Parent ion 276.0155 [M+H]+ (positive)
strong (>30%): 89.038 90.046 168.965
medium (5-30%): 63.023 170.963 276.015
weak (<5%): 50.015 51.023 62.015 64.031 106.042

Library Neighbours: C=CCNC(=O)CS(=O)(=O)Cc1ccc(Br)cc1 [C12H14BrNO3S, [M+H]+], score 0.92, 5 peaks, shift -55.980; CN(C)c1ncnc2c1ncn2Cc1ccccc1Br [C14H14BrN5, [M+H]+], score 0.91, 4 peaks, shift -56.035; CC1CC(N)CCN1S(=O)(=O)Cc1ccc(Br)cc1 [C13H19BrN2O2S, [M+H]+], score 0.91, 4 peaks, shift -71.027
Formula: C11H15BrClN
Fragments: 168.965 C7H6Br+; 106.042 C4H9ClN+; 90.046 C7H6+; 89.038 C7H5+
Smiles: CCN(CCCl)Cc1ccccc1Br
Name: DSP 4
Instrument: Orbitrap ID-X, MSn scans merged into one pseudo-MS2
Collision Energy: NCE 20/30/40/60 merged
